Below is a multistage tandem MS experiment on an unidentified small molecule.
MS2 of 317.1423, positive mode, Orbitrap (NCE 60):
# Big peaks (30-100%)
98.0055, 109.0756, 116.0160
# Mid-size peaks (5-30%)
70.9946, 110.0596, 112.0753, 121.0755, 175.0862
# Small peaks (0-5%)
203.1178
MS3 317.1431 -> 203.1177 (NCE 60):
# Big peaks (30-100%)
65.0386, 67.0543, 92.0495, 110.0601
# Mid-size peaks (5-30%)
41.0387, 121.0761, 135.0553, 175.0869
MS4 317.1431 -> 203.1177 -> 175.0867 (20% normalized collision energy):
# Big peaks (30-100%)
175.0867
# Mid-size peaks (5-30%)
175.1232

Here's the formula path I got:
C16H21N4OS+ -(C4H6N2S)-> C12H15N2O+ -(C2H4)-> C10H11N2O+
ADDUCT	[M+H]+
FORMULA	C16H20N4OS
SMILES	Cc1cccc(NC(=O)C2CCCN(Cc3cscn3)C2)n1
